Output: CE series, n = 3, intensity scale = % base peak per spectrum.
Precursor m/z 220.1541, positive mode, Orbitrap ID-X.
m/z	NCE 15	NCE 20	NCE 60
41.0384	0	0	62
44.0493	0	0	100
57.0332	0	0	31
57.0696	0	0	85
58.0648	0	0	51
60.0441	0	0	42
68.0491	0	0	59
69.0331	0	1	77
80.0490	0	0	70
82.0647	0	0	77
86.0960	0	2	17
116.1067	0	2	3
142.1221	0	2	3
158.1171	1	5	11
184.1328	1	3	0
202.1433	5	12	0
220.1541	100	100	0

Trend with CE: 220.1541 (C10H22NO4+) dominant early, 44.0493 (C2H6N+) dominant late.
Question: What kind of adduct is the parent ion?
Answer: [M+H]+
Question: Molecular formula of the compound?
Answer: C10H21NO4
Question: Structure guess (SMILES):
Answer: CCCCN1CC(O)C(O)C(O)C1CO
Question: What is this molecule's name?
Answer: Miglustat
